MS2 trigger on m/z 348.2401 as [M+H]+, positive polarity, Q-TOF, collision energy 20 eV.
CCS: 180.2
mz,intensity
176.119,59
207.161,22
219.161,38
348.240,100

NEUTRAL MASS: 347.2321
FORMULA: C18H29N5O2
FRAGMENTS: 219.161 C12H19N4+; 207.161 C11H19N4+; 176.119 C10H14N3+
GROUPS: amide; tertiary amine; piperidine; morpholine
SMILES: CN(CCC(=O)N1CCOCC1)C1CCCN(c2ccc(C)nn2)C1
